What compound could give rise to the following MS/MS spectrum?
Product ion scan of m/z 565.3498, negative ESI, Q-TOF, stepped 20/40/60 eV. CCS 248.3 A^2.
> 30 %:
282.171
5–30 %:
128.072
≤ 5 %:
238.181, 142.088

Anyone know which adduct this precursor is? [2M-H]-. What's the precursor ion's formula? C30H49N2O8-. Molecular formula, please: C15H25NO4. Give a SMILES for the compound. CC1CCCCC1OCC(=O)N1CCC(C(=O)O)CC1. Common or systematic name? 1-{2-[(2-methylcyclohexyl)oxy]acetyl}piperidine-4-carboxylic acid.
